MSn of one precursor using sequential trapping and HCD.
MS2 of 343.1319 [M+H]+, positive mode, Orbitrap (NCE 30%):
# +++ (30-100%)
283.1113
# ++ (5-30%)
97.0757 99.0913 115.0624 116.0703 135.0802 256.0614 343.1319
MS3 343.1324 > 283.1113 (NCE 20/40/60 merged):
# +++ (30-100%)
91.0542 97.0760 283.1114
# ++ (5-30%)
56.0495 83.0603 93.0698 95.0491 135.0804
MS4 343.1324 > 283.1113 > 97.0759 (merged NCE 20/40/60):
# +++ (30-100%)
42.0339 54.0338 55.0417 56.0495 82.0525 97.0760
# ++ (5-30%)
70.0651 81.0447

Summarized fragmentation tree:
C15H23N2O5S+ -(C2H4O2)-> C13H19N2O3S+ -(C8H10O3S)-> C5H9N2+
1. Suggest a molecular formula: C15H22N2O5S
2. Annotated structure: COc1ccc(C)cc1S(=O)(=O)N1CCN(CCC(=O)O)CC1
3. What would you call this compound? 3-[4-(2-methoxy-5-methylphenyl)sulfonylpiperazin-1-yl]propanoic acid
